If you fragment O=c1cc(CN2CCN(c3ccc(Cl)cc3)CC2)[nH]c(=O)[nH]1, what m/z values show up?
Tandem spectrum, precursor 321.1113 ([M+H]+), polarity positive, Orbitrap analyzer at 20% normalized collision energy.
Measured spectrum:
    Ion at 151.0504, int. 2.5
    Ion at 154.0421, int. 12.7
    Ion at 168.0772, int. 2.9
    Ion at 188.9732, int. 7.1
    Ion at 194.0609, int. 5.4
    Ion at 194.0927, int. 6.0
    Ion at 196.0765, int. 16.3
    Ion at 209.0843, int. 2.5
    Ion at 262.0746, int. 2.2
    Ion at 304.0853, int. 5.9
    Ion at 321.1117, int. 100.0
